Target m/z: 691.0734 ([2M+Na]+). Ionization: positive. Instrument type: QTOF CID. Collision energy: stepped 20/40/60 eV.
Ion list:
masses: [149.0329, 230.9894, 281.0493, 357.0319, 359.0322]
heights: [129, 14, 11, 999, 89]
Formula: C15H11FN2O4S
Smiles: Cc1ocnc1C(=O)NCc1c(C(=O)O)sc2cccc(F)c12
